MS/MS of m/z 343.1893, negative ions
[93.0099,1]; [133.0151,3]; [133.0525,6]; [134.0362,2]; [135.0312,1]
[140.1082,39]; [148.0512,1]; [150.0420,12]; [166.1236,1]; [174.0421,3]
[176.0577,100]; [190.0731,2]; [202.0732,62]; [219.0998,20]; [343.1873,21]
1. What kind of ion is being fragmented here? [M-H]-
2. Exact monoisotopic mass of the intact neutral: 344.1961
3. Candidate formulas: C17H24N6O2 (+1.5 ppm), C15H29N4O3P (-3.3 ppm), C9H29ClN10S (-5.8 ppm); 38 CHNOPSFCl formulas within 10 ppm
4. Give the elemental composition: C17H24N6O2
5. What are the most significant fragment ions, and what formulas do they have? 219.0998 C9H11N6O-, 202.0732 C9H8N5O-, 176.0577 C7H6N5O-, 174.0421 C7H4N5O-, 150.0420 C5H4N5O-, 140.1082 C8H14NO-, 133.0151 C5HN4O-
6. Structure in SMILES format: O=C(CCC1CCCC1)N1CCN(c2nc(=O)c3cn[nH]c3[nH]2)CC1
7. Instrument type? Bruker timsTOF Pro 2
8. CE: 40 eV
9. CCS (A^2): 196.6
